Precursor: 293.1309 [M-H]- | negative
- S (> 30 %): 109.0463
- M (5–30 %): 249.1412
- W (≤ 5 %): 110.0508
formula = C15H19FN2O3
smiles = O=C(c1ccc(F)c(C)c1)N1CCCN(CC(=O)O)CC1
name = 2-[4-(4-fluoro-3-methylbenzoyl)-1,4-diazepan-1-yl]acetic acid
instrument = Bruker timsTOF Pro 2
collision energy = 40 eV
ccs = 169.2
